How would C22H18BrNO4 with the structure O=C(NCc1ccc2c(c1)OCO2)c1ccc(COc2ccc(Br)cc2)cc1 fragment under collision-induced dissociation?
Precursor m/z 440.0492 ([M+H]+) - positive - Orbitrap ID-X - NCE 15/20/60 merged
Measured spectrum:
dominant at m/z 135.0435.
intermediate at m/z 288.9859, 118.0408, 105.0330.
minor at m/z 79.0538, 440.0493, 95.0487.
